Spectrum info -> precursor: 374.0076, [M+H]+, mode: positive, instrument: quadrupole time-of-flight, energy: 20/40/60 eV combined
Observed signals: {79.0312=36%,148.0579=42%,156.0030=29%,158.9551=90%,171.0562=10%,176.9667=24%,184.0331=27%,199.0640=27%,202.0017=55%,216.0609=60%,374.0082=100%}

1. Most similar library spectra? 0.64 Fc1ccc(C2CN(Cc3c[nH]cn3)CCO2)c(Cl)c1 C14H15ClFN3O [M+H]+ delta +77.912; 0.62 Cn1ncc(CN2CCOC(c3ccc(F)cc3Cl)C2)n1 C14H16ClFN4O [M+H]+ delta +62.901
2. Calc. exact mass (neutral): 372.9993
3. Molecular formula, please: C14H14BrClFN3O
4. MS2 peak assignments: 216.0609 C10H12ClFNO+; 158.9551 C4H4BrN2+; 148.0579 C9H7FN+
5. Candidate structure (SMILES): Fc1ccc(C2CN(Cc3[nH]ncc3Br)CCO2)cc1Cl
